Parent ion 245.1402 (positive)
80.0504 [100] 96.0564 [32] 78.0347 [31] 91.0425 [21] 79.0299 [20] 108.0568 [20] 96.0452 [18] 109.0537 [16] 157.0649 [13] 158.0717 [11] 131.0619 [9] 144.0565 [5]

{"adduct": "[M+H]+", "neutral_mass": "244.1324", "formula": "C13H16N4O", "fragments": "96.0564 C4H6N3+, 80.0504 C5H6N+, 78.0347 C5H4N+", "smiles": "CC(C)Oc1cc(CNc2ncccn2)ccn1", "instrument": "Bruker timsTOF Pro 2", "collision_energy": "60 eV", "ccs": "156.7"}
